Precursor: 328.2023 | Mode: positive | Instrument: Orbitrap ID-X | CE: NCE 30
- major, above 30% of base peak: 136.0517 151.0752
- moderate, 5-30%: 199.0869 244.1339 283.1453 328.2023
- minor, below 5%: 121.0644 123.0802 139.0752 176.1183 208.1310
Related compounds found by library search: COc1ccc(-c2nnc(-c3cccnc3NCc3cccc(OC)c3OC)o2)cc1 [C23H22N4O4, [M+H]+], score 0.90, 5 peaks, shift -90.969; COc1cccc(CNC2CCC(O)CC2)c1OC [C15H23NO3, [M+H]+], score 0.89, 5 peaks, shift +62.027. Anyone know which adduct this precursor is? [M+H]+. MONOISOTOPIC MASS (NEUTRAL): 327.1947. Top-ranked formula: C19H25N3O2. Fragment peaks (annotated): 283.1453 C17H19N2O2+; 199.0869 C12H11N2O+; 176.1183 C10H14N3+; 151.0752 C9H11O2+; 136.0517 C8H8O2+. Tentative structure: COc1cccc(CN2CCN(Cc3cccnc3)CC2)c1OC. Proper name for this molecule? 1-(2,3-dimethoxybenzyl)-4-(pyridin-3-ylmethyl)piperazine.
